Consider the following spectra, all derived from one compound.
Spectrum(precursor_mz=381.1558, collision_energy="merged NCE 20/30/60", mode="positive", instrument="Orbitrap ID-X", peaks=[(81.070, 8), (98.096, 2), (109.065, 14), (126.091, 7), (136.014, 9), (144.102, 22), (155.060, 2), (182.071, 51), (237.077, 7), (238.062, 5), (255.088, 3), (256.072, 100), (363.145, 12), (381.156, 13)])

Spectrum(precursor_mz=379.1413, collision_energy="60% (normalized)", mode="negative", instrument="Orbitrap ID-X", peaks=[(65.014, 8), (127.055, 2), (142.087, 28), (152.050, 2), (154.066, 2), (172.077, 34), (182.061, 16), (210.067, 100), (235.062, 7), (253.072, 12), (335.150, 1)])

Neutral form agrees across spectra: 380.1485 from 381.1558 as [M+H]+; 380.1486 from 379.1413 as [M-H]-.
1. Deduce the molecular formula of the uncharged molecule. C20H20N4O4
2. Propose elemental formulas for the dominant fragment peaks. from the [M-H]- precursor, 253.072 C13H9N4O2-, 235.062 C13H7N4O-, 210.067 C12H8N3O-, 142.087 C7H12NO2-
3. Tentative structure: O=C(NC1CCCCC1C(=O)O)c1c[nH]n2c(=O)cc(-c3ccccc3)nc12
